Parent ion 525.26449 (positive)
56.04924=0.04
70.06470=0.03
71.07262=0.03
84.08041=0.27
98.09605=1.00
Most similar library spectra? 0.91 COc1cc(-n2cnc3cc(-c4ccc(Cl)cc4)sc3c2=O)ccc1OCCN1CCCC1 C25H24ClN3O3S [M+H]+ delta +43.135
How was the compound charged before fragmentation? [M+H]+
Proposed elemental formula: C27H36N6O3S
Q: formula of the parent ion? C27H37N6O3S+
Top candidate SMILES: Cc1cnc(Nc2ccc(OCCN3CCCC3)cc2)nc1Nc1cccc(S(=O)(=O)NC(C)(C)C)c1
What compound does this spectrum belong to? Fedratinib
Instrument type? Orbitrap ID-X
Which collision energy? NCE 45
